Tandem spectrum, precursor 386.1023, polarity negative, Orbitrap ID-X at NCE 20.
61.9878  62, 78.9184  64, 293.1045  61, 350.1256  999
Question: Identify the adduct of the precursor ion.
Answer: [M+Cl]-
Question: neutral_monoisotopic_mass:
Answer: 351.1331
Question: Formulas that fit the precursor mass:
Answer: C12H24F3NO5S (+0.5 ppm), C18H17N5O3 (-0.7 ppm), C15H21ClF3N3O (+1.1 ppm); 31 CHNOPSFCl formulas within 5 ppm
Question: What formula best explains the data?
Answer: C18H17N5O3
Question: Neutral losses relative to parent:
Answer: ClH (hydrogen chloride) to 350.1256
Question: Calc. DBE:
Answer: 13
Question: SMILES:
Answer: NC(=O)COc1ccc(C(=O)NCc2ccnc(-n3ccnc3)c2)cc1
